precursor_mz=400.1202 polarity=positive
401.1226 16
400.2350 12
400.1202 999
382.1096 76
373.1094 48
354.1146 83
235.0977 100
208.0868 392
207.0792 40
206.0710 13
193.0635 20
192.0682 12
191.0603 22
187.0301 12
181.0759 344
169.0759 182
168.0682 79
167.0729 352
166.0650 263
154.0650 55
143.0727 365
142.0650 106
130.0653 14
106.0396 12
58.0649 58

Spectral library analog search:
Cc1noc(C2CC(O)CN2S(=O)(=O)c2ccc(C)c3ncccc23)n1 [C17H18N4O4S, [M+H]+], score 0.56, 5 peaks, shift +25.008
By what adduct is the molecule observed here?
[M+H]+
Formulas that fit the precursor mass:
C22H14FN5O2 (-0.6 ppm), C11H22ClF4N5O2S (+2.6 ppm), C10H17F3N9O3P (-3.7 ppm); 78 CHNOPSFCl formulas within 5 ppm
Give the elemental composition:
C22H14FN5O2
Observed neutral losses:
H2O (water) to 382.1096, CH2O2 (formic acid (or H2O + CO)) to 354.1146
Predicted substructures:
carboxylic acid; benzene ring; pyridine; imidazole; aryl fluoride
SMILES:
O=C(O)c1ccc(-c2cnc3ncc(Cc4ccc5ncccc5c4)n3n2)cc1F
Instrument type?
Orbitrap ID-X
Which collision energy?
NCE 20/45/60 merged
